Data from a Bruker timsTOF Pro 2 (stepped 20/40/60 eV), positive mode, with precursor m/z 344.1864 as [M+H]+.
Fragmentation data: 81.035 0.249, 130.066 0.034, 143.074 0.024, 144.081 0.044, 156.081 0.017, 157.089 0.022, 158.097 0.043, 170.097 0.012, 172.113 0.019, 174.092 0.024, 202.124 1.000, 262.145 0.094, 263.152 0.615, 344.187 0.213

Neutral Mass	343.1784
Fragments	263.152 C15H21NO3+, 262.145 C15H20NO3+, 202.124 C13H16NO+, 158.097 C11H12N+, 144.081 C10H10N+, 130.066 C9H8N+, 81.035 C5H5O+
Formula	C20H25NO4
Groups	alcohol, aniline nitrogen, benzene ring, furan
Name	1-{1,2-dihydrospiro[indole-3,4'-oxan]-1-yl}-3-[(furan-2-yl)methoxy]propan-2-ol
Smiles	OC(COCc1ccco1)CN1CC2(CCOCC2)c2ccccc21
